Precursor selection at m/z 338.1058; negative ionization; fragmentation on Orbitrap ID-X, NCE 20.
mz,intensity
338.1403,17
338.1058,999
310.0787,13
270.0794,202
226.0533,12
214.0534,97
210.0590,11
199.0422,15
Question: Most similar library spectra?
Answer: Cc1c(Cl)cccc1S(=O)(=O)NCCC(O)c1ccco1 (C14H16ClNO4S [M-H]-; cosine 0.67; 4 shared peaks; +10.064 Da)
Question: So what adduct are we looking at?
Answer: [M-H]-
Question: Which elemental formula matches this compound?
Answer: C16H21NO5S
Question: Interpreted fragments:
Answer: 270.0794 C12H16NO4S-; 214.0534 C9H12NO3S-
Question: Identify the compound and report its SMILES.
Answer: COc1cc(C)c(C)cc1S(=O)(=O)NCCC(O)c1ccco1
